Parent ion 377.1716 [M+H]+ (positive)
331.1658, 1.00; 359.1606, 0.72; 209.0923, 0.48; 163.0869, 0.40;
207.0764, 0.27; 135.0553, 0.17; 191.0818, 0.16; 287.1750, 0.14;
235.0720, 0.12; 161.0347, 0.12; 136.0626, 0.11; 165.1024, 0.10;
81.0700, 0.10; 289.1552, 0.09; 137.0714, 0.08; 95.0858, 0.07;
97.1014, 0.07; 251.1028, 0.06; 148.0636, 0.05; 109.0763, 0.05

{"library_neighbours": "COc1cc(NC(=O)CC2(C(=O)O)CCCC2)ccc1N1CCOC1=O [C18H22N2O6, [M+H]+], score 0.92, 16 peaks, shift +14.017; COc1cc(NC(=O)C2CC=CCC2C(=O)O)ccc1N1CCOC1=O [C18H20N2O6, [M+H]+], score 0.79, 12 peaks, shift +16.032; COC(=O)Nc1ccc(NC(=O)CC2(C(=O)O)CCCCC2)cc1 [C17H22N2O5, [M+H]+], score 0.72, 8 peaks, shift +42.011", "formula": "C19H24N2O6", "neutral_losses": "H2O (water) to 359.1606; CH2O2 (formic acid (or H2O + CO)) to 331.1658", "groups": "carboxylic acid; amide; methoxy; carbamate; benzene ring", "smiles": "COc1cc(NC(=O)CC2(C(=O)O)CCCCC2)ccc1N1CCOC1=O", "name": "1-({[3-methoxy-4-(2-oxo-1,3-oxazolidin-3-yl)phenyl]carbamoyl}methyl)cyclohexane-1-carboxylic acid", "instrument": "Bruker timsTOF Pro 2", "collision_energy": "20/40/60 eV combined", "ccs": "186.9"}
